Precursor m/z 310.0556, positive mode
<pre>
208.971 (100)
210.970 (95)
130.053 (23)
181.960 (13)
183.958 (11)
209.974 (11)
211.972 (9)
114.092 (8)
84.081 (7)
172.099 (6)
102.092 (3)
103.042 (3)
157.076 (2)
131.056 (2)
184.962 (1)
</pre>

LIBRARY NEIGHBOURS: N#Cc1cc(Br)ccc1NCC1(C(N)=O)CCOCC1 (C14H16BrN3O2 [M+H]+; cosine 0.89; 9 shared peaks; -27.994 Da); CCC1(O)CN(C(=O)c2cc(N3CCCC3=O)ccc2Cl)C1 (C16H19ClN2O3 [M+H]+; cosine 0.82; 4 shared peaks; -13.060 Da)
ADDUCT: [M+H]+
FORMULA: C13H16BrN3O
FRAGMENTS: 208.971 C8H6BrN2+; 181.960 C7H5BrN+; 130.053 C8H6N2+
SMILES: CNC(=O)C(C)(C)CNc1ccc(Br)cc1C#N
INSTRUMENT: Bruker timsTOF Pro 2
COLLISION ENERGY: 40 eV
CCS: 163.8
